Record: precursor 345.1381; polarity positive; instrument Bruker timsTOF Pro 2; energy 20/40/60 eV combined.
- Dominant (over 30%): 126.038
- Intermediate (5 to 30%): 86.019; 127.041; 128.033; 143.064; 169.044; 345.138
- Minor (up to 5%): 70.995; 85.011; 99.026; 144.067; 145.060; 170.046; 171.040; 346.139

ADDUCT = [M+H]+
FORMULA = C17H20N4O2S
GROUPS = nitrile, urea, benzene ring, thiazole
SMILES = Cc1nc(CNC(=O)NCCOc2ccc(CC#N)cc2)sc1C
